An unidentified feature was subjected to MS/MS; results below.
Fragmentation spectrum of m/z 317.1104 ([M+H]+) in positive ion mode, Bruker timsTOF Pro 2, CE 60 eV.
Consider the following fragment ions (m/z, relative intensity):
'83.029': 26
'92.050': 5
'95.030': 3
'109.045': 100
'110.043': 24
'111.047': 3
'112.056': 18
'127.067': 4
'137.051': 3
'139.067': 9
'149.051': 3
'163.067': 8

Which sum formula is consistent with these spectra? C17H14F2N2O2
Substructure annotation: amide; lactam; benzene ring; aryl fluoride
Report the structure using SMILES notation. c1c(F)ccc2c1NC(=O)CCN2C(=O)Cc1cccc(F)c1
